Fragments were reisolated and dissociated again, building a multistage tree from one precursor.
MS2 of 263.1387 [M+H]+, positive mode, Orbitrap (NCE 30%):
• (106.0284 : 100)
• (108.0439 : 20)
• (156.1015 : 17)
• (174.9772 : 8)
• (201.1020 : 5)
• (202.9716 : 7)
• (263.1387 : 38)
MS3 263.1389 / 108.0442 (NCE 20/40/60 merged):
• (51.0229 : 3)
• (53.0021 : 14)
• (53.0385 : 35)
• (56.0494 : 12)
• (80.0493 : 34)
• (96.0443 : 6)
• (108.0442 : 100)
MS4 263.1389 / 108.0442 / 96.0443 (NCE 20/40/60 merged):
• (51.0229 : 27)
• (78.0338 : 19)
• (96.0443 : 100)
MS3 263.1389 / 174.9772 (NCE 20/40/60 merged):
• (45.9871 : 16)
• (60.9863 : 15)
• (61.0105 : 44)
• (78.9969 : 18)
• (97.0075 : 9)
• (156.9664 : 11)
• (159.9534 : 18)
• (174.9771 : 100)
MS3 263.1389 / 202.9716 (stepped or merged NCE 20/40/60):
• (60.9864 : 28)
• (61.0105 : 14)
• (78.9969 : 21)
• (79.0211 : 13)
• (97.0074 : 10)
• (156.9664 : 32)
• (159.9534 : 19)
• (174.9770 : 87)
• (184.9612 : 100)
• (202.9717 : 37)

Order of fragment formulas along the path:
C14H19N2O3+, minus C8H13NO2 gives C6H6NO+, minus C gives C5H6NO+
formula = C14H18N2O3
name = 3-[1-(pyridine-3-carbonyl)piperidin-3-yl]propanoic acid
smiles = O=C(O)CCC1CCCN(C(=O)c2cccnc2)C1
